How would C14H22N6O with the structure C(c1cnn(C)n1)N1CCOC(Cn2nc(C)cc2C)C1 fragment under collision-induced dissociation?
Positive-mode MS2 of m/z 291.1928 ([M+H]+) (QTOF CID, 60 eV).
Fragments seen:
[
[96.056:100]
[153.103:79]
[109.077:73]
[135.092:57]
[97.076:15]
[95.061:7]
[94.066:6]
[123.092:6]
[69.045:5]
[80.050:4]
[108.081:4]
[82.066:4]
[79.055:3]
[151.087:3]
[121.076:2]
[84.045:2]
[134.084:2]
[107.061:2]
]
Collision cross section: 163.0
